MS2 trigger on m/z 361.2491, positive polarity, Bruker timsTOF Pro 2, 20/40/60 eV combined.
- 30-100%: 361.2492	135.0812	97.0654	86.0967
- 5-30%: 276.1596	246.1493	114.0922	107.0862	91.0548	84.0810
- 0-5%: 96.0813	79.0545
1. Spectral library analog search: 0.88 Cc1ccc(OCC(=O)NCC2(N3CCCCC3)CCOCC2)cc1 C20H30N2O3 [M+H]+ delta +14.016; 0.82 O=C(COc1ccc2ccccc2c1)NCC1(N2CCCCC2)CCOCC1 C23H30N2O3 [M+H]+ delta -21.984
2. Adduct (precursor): [M+H]+
3. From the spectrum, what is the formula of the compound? C21H32N2O3
4. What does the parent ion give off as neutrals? C5H11N (piperidine) to 276.1596
5. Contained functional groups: amide, tertiary amine, benzene ring, piperidine
6. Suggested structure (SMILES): Cc1ccc(OC(C)C(=O)NCC2(N3CCCCC3)CCOCC2)cc1
7. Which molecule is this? 2-(4-methylphenoxy)-N-{[4-(piperidin-1-yl)oxan-4-yl]methyl}propanamide
